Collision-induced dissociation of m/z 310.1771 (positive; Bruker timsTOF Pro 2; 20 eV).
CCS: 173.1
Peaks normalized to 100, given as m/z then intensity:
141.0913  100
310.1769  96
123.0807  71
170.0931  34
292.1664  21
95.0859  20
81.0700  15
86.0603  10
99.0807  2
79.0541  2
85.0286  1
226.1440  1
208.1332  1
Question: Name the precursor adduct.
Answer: [M+H]+
Question: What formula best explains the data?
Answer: C15H23N3O4
Question: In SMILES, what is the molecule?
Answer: Cc1noc(C2CC(O)CN2C(=O)CCC2CCC(C)O2)n1
